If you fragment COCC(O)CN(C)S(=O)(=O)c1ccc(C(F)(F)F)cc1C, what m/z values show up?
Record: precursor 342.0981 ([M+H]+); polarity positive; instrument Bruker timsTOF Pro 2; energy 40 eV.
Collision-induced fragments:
'109.045': 73
'159.042': 999
'177.053': 21
'187.048': 124
'223.004': 36
Ion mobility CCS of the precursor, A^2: 168.2
